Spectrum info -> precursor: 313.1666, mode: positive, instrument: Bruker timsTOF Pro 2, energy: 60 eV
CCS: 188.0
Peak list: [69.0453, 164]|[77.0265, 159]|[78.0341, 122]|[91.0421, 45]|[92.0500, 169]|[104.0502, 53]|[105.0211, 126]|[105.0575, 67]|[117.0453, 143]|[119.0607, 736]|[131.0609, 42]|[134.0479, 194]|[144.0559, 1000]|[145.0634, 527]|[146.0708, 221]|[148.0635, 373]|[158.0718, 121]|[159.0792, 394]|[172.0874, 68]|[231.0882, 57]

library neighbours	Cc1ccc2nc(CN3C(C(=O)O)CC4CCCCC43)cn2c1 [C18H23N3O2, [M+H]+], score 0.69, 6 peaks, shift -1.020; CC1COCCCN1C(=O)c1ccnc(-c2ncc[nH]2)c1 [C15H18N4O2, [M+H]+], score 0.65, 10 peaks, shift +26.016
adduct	[M+H]+
formula	C17H20N4O2
fragments	148.0635 C8H8N2O+, 144.0559 C8H6N3+, 119.0607 C7H7N2+
groups	amide; pyridine; morpholine; imidazole
smiles	CC1(C2CC2)COCCN1C(=O)c1cc(-n2ccnc2)ccn1
